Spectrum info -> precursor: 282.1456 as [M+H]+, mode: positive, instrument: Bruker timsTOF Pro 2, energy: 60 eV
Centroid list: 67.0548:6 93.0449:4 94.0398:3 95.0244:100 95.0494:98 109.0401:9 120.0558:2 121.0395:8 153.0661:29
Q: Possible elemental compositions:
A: C13H19N3O4 (+2.7 ppm), C11H16FN7O (-6.1 ppm), C12H22F2NO2P (+9.6 ppm); 17 CHNOPSFCl formulas within 10 ppm
Q: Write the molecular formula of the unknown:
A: C13H19N3O4
Q: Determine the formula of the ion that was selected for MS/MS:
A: C13H20N3O4+
Q: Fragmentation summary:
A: 153.0661 C7H9N2O2+, 95.0494 C6H7O+, 95.0244 C4H3N2O+
Q: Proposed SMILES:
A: COCCn1ccc(C(=O)NC2CCCC2C(=O)O)n1
